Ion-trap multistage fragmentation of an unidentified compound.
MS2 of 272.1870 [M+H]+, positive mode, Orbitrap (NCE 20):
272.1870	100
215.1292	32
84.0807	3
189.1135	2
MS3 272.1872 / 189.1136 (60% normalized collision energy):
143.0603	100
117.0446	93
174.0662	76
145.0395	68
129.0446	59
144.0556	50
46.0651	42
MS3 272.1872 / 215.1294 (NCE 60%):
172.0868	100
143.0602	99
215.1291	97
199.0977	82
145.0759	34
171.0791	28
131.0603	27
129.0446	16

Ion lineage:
C15H22N5+, minus C5H9N gives C10H13N4+
C15H22N5+, minus C3H7N gives C12H15N4+
Best-fit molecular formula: C15H21N5
Connectivity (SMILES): CN1CCN(c2nc(N(C)C)c3ccccc3n2)CC1
